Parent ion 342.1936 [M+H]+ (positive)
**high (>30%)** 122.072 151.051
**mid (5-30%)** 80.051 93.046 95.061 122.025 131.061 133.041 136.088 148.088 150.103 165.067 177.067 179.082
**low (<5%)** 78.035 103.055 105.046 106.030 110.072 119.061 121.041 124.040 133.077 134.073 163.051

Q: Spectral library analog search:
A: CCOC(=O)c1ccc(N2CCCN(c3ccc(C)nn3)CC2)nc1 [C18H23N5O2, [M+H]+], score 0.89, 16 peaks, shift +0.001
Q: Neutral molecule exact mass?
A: 341.1852
Q: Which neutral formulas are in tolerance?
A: C18H23N5O2 (+3.4 ppm), C13H29FN3O4P (-4.8 ppm), C14H29ClFN3O3 (-5.3 ppm), C11H28FN7S2 (+9.3 ppm); 31 CHNOPSFCl formulas within 10 ppm
Q: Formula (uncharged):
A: C18H23N5O2
Q: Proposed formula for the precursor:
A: C18H24N5O2+
Q: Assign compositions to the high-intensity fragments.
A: 179.082 C9H11N2O2+, 151.051 C7H7N2O2+, 122.072 C6H8N3+
Q: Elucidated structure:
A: CCOC(=O)c1ccc(N2CCCN(c3nccc(C)n3)CC2)nc1
Q: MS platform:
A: Bruker timsTOF Pro 2
Q: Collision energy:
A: 60 eV
Q: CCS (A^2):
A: 177.7
